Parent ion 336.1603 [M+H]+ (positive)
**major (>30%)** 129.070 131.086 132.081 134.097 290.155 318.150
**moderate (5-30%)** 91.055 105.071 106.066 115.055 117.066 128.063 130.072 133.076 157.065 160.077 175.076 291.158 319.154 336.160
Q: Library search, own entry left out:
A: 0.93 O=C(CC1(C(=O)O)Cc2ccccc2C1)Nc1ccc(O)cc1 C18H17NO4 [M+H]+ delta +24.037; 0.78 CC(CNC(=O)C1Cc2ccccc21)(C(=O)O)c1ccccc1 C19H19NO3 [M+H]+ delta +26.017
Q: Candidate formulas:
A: C15H27Cl2N3O (-0.3 ppm), C10H24ClF2N5O3 (-1.6 ppm), C21H21NO3 (+2.6 ppm), C13H25F4NO2S (-3.5 ppm); 43 CHNOPSFCl formulas within 10 ppm
Q: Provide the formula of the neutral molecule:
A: C21H21NO3
Q: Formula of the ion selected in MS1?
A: C21H22NO3+
Q: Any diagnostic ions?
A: 91.055 = benzyl/tropylium
Q: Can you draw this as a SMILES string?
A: O=C(CC1(C(=O)O)Cc2ccccc2C1)Nc1ccc2c(c1)CCC2
Q: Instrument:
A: Bruker timsTOF Pro 2
Q: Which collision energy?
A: stepped 20/40/60 eV
Q: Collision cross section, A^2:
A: 182.8
